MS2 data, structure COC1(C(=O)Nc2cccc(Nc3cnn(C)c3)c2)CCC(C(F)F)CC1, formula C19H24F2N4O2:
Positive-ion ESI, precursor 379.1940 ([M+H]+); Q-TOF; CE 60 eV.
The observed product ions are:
<pre>
(91.055,0.53)
(104.050,0.38)
(109.045,0.76)
(111.061,0.86)
(118.066,0.30)
(129.051,0.25)
(131.063,0.59)
(145.076,1.00)
(146.075,0.40)
(155.061,0.88)
(157.065,0.68)
(159.061,0.32)
(160.087,0.62)
(171.079,0.33)
(172.085,0.60)
(173.082,0.34)
</pre>
CCS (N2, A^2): 188.6
